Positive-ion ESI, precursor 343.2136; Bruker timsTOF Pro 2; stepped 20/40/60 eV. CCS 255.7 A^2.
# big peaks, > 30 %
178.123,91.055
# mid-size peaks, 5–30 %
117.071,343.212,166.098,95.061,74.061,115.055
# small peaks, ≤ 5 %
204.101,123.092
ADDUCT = [M+H]+
FORMULA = C19H26N4O2
SMILES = Cc1[nH]ncc1CCCNC(=O)N1CCOC(Cc2ccccc2)C1
NAME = 2-benzyl-N-[3-(5-methyl-1H-pyrazol-4-yl)propyl]morpholine-4-carboxamide
